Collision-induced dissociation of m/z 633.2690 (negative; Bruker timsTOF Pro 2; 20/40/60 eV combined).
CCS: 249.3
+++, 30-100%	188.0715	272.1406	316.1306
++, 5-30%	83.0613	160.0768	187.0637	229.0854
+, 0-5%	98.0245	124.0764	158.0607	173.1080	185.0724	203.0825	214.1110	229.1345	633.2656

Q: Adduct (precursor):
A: [2M-H]-
Q: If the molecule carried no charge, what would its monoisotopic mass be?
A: 317.1376
Q: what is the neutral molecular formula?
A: C16H19N3O4
Q: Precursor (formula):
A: C32H37N6O8-
Q: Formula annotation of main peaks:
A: 316.1306 C16H18N3O4-; 272.1406 C15H18N3O2-; 188.0715 C11H10NO2-; 160.0768 C10H10NO-; 83.0613 C4H7N2-
Q: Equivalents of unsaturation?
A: 9
Q: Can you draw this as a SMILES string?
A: CC(C)c1noc(CCC(=O)Nc2cccc(CC(=O)O)c2)n1
